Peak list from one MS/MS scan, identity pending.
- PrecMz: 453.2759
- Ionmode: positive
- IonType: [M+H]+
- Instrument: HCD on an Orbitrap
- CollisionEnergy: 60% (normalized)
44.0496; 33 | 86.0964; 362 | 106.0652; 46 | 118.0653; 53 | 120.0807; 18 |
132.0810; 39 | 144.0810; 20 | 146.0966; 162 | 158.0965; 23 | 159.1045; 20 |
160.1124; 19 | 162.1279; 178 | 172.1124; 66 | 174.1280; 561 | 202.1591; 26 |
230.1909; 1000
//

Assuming [M+H]+, subtracting the adduct gives 453.2759 - 1.0073 = 452.2686 Da for the neutral.
At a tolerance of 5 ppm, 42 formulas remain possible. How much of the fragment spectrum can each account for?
C24H37FN2O5 -0.1 ppm, 100%
C28H32N6 -0.5 ppm, 100%
C27H36N2O4 +2.5 ppm, 100%
C27H37ClN4 -4.5 ppm, 100%
Equally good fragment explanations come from C27H36N2O4 and C28H32N6. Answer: C27H36N2O4, with +2.5 ppm error and RDBE 11.
Peak-by-peak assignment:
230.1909 C16H24N+, loss of C11H13NO4
174.1280 C12H16N+, loss of C15H21NO4
172.1124 C12H14N+, loss of C15H23NO4
162.1279 C11H16N+, loss of C16H21NO4
146.0966 C10H12N+, loss of C17H25NO4
118.0653 C8H8N+, loss of C19H29NO4
86.0964 C5H12N+, loss of C22H25NO4
The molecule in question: Repaglinide (C27H36N2O4), SMILES C(C)Oc1cc(CC(=O)NC(CC(C)C)c2ccccc2N2CCCCC2)ccc1C(=O)O.
FYI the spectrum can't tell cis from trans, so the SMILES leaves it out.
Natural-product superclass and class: Terpenoids > Diterpenoids > Abietane diterpenoids
